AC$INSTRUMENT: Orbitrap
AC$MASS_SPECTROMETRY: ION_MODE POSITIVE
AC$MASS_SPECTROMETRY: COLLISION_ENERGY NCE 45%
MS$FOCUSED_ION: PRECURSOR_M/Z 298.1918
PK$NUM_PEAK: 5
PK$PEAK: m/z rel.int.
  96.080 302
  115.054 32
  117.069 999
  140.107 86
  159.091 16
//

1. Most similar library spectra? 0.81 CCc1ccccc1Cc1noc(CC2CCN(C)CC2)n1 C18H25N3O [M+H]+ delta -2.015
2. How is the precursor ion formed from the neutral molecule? [M+H]+
3. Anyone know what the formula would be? C18H23N3O
4. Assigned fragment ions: 117.069 C9H9+; 115.054 C9H7+; 96.080 C6H10N+
5. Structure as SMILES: c1ccc2c(c1)CCC2c1noc(CCC2CCCNC2)n1
